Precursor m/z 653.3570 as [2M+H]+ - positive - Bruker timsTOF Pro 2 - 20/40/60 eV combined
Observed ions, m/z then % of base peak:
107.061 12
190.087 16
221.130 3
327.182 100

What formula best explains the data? C18H22N4O2
Major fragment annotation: 327.182 C18H23N4O2+, 221.130 C12H17N2O2+, 190.087 C11H12NO2+, 107.061 C6H7N2+
Can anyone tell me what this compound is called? N-[(6-aminopyridin-3-yl)methyl]-N-methyl-4-(morpholin-4-yl)benzamide
Give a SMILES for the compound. CN(Cc1ccc(N)nc1)C(=O)c1ccc(N2CCOCC2)cc1
